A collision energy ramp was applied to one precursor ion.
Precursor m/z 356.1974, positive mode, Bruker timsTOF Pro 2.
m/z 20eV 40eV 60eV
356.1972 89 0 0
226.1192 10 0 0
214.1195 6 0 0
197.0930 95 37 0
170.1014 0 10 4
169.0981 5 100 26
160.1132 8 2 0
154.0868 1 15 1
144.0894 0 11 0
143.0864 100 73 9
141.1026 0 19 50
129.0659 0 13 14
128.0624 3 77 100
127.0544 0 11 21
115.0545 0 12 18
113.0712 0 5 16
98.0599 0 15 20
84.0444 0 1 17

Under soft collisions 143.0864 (C11H11+) leads; under hard collisions 128.0624 (C10H8+) leads.
Q: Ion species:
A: [M+H]+
Q: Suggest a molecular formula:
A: C20H25N3O3
Q: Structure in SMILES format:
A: CC1(C)NC(=O)N(CCCC(=O)N2CC=C(c3ccccc3)CC2)C1=O
